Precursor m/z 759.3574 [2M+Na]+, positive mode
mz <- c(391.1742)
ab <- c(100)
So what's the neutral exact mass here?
368.1848
Best-fit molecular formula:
C20H24N4O3
Ring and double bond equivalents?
11
Which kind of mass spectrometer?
Bruker timsTOF Pro 2
Energy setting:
60 eV
CCS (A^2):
288.5
